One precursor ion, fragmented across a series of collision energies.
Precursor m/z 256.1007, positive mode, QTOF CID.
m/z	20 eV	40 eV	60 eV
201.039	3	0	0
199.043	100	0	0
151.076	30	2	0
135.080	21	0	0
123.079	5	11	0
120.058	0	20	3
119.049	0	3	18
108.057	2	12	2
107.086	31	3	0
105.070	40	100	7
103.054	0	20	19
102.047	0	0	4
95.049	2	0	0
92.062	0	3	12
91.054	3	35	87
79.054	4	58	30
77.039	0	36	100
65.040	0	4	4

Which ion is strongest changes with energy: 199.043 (C9H11O3S+) at the low end, 77.039 (C6H5+) at the high end.
Determine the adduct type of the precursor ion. [M+H-H2O]+. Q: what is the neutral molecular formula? C12H19NO4S. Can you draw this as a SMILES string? COc1cc(C)c(C)cc1S(=O)(=O)NCC(C)O. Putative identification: N-(2-hydroxypropyl)-2-methoxy-4,5-dimethylbenzene-1-sulfonamide.
